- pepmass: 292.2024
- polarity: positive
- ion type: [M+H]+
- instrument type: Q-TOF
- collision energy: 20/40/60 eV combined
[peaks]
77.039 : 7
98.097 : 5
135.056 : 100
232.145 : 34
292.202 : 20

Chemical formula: C16H25N3O2. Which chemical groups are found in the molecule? amide, pyrazole. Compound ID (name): 1-{1H,4H,5H,6H-cyclopenta[c]pyrazole-3-carbonyl}-4-propoxyazepane. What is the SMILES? O=C(c1n[nH]c2c1CCC2)N1CCCC(OCCC)CC1.
